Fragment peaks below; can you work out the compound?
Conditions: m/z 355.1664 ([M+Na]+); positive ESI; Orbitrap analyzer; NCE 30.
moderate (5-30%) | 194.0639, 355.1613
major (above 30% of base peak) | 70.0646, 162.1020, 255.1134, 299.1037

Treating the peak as [M+Na]+ leaves a neutral of 355.1664 - 22.9892 = 332.1772 Da.
Of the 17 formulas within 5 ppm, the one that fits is C15H28N2O4S (+0.6 ppm, RDBE 3).
Fragment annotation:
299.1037 C11H20N2NaO4S+, loss of butene (C4H8)
255.1134 C10H20N2NaO2S+, loss of a Boc group, as isobutene + CO2 (C5H8O2)
70.0646 C4H8N+, loss of C11H20NNaO4S
Annotation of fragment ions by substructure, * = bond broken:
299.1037 *OC(=O)N1CCC(CN(C)S(=O)(=O)C2CC2)CC1
255.1134 *N1CCC(CN(C)S(=O)(=O)C2CC2)CC1
Structure: CN(CC1CCN(C(=O)OC(C)(C)C)CC1)S(=O)(=O)C1CC1 (C15H28N2O4S).
Isomers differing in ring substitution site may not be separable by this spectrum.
